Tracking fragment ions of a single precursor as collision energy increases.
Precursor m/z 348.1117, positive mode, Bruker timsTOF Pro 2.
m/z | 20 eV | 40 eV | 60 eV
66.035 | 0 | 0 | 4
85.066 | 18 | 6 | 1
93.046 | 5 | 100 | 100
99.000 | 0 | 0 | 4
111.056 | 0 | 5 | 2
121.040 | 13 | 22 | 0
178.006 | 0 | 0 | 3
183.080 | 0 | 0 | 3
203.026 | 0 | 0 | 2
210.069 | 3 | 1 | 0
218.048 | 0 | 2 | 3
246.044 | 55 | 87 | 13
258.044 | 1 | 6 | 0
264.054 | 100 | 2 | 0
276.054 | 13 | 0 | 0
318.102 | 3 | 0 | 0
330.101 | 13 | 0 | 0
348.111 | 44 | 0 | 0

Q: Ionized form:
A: [M+H]+
Q: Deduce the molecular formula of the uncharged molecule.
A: C17H18ClN3O3
Q: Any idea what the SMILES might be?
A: Cc1cnc(C(=O)Nc2cc(Cl)ccc2OCC2CCOC2)cn1
